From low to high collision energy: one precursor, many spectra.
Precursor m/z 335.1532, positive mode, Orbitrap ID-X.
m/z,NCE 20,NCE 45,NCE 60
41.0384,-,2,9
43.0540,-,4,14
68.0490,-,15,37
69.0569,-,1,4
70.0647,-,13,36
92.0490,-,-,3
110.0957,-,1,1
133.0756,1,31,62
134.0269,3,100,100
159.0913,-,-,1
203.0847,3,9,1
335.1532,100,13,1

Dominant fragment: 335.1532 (C16H23N4O2S+) at low energy, 134.0269 (C4H8NO2S+) at high energy.
Q: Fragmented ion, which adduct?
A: [M+H]+
Q: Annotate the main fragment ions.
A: 134.0269 C4H8NO2S+; 133.0756 C8H9N2+; 70.0647 C4H8N+; 68.0490 C4H6N+; 43.0540 C3H7+
Q: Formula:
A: C16H22N4O2S
Q: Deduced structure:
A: Cc1nc2ccccc2n1C1CCN(S(=O)(=O)N2CCCC2)C1
